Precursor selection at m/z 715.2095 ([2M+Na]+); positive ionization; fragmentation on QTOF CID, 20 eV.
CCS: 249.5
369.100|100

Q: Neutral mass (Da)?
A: 346.1100
Q: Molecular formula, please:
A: C16H18N4O3S
Q: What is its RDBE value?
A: 10
